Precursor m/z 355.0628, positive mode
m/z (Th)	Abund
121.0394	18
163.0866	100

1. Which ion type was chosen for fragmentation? [M+H]+
2. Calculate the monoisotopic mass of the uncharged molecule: 354.0553
3. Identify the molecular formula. C14H15ClN4O3S
4. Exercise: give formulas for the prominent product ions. 163.0866 C9H11N2O+, 121.0394 C6H5N2O+
5. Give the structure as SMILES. n1cc(Cl)ccc1S(=O)(=O)NC(=O)c1cnn2c1CC(C)CC2
6. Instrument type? Orbitrap ID-X
7. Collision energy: NCE 15/20/60 merged
